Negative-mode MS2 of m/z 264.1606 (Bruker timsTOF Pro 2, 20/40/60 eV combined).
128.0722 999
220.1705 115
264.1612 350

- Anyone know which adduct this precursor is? [M-H]-
- Composition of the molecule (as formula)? C15H23NO3
- Functional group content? carboxylic acid; amide; piperidine
- Proposed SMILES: CC1CCC(=CC(=O)N2CCCC(C(=O)O)C2)CC1
- Structure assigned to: 1-[2-(4-methylcyclohexylidene)acetyl]piperidine-3-carboxylic acid
